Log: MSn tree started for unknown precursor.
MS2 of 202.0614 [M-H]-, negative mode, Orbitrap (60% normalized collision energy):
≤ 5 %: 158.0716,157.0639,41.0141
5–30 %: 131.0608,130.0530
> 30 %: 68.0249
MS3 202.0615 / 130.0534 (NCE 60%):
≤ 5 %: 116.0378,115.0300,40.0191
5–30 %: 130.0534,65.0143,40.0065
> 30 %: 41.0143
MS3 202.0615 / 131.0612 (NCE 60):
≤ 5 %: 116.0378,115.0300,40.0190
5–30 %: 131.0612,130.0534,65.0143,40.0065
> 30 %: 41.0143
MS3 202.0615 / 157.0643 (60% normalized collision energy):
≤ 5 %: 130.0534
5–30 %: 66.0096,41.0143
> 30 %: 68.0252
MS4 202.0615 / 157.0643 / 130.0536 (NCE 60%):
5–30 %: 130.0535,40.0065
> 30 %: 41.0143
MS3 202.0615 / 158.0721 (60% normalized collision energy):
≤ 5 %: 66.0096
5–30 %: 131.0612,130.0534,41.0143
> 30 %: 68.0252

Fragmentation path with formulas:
C10H8N3O2-, minus CHO2 gives C9H7N3-, minus CHN gives C8H6N2-
C10H8N3O2-, minus CO2 gives C9H8N3-
State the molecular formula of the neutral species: C10H9N3O2
Candidate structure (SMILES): Cc1cc(-n2cncn2)ccc1C(=O)O
